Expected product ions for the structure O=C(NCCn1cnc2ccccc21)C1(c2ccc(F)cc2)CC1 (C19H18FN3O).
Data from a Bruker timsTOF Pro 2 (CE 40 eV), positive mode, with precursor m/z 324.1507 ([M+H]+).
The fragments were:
peaks = [(109.0451,2),(115.0548,10),(119.0610,6),(133.0455,5),(135.0611,100),(150.0715,3),(162.0724,4),(178.0667,3),(178.1033,2),(206.0984,69)]
CCS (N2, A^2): 177.2
